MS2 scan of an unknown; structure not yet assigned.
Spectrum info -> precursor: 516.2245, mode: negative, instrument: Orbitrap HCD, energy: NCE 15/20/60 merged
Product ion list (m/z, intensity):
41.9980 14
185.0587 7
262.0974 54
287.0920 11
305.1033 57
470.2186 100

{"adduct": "[M+HCOO]-", "neutral_mass": "471.2270", "precursor_ion": "C28H30N5O5-", "diagnostic_ions": "41.9980 = cyanate", "formula": "C27H29N5O3", "rdbe": "16", "groups": "amide; benzene ring; piperidine; pyrazole", "name": "Zanubrutinib", "smiles": "C=CC(=O)N1CCC(C2CCNc3c(C(N)=O)c(-c4ccc(Oc5ccccc5)cc4)nn32)CC1"}
